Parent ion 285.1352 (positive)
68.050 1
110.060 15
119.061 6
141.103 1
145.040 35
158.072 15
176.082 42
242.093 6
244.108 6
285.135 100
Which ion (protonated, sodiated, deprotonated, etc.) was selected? [M+H]+
Deduce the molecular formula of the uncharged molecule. C15H16N4O2
Peak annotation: 176.082 C9H10N3O+, 158.072 C9H8N3+, 145.040 C8H5N2O+, 119.061 C7H7N2+, 110.060 C6H8NO+
Which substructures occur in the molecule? amide, benzene ring, imidazole
Structure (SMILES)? Cc1noc(C)c1CN(C)C(=O)c1ccc2[nH]cnc2c1
Instrument: Bruker timsTOF Pro 2
Collision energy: 20 eV
CCS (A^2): 170.4
